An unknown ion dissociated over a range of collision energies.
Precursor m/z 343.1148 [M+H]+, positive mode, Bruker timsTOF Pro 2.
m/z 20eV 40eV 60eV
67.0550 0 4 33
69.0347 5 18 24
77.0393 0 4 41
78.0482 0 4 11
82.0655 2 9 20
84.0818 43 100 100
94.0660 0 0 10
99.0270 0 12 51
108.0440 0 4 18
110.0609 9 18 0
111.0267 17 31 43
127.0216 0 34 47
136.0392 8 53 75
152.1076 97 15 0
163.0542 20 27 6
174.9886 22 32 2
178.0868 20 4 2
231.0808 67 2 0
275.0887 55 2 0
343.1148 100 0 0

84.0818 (C5H10N+) becomes the base peak at high energy, while 343.1148 (C15H23N2O3S2+) holds that role at low energy.
Give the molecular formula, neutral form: C15H22N2O3S2. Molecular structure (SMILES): Cc1cc(C)c(S(=O)(=O)NC2CCN(C(=O)C3CC3)CC2)s1.
